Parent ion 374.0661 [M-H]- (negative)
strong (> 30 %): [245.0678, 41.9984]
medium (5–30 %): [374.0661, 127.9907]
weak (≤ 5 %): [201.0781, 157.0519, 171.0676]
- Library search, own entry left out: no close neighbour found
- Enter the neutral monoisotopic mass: 375.0734
- Determine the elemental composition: C16H14ClN5O4
- Predicted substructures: amide, pyridine, pyrimidine, aryl chloride
- SMILES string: Cn1c(=O)[nH]c(=O)c2cc(C(=O)NCCOc3ncccc3Cl)cnc21
- Instrument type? Orbitrap ID-X, MSn scans merged into one pseudo-MS2
- CE: merged NCE 20/30/40/60
